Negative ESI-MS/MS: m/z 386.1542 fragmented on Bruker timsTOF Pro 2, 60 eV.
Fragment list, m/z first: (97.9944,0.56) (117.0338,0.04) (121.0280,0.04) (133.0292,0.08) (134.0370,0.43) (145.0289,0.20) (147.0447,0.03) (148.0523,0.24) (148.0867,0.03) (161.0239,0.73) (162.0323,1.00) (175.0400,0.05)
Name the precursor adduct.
[M-H]-
The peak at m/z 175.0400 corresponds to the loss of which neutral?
C10H17N3S
Composition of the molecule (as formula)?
C20H25N3O3S
Determine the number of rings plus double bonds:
10
Q: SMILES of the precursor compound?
CCOc1ccc2c(c1)CC(C(=O)Nc1ncc(C3CCNCC3)s1)CO2
